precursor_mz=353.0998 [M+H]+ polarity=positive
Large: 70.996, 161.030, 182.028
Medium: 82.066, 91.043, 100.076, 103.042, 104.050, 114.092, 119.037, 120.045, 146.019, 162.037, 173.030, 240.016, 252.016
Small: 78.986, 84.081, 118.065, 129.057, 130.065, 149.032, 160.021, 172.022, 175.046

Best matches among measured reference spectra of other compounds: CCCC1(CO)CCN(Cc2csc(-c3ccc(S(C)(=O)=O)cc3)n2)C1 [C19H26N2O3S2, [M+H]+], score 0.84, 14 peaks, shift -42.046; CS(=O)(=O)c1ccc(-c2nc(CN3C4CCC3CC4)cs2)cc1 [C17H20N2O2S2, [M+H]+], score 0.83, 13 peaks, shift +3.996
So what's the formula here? C16H20N2O3S2
Note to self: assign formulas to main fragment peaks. 252.016 C11H10NO2S2+, 240.016 C10H10NO2S2+, 161.030 C9H7NS+, 114.092 C6H12NO+, 100.076 C5H10NO+
Predicted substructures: sulfone; alcohol; tertiary amine; benzene ring; pyrrolidine; thiazole
2D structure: CS(=O)(=O)c1ccc(-c2nc(CN3CCCC3CO)cs2)cc1
Which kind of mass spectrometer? Bruker timsTOF Pro 2
Collision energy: 60 eV
CCS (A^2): 188.5
